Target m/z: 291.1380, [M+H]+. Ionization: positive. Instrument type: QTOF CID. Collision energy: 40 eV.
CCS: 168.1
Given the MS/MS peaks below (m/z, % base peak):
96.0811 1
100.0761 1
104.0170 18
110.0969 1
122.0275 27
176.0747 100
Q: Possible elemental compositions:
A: C12H19F5O2 (+0.7 ppm), C12H22N2O4S (+2.4 ppm), C14H24Cl2N2 (-3.2 ppm), C8H15F5N6 (+10.0 ppm); 27 CHNOPSFCl formulas within 10 ppm
Q: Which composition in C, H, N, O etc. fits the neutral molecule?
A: C12H22N2O4S
Q: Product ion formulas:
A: 176.0747 C7H14NO2S+; 122.0275 C3H8NO2S+; 104.0170 C3H6NOS+
Q: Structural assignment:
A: CC1CCS(=O)(=O)CCN1CC(=O)N1CCOCC1
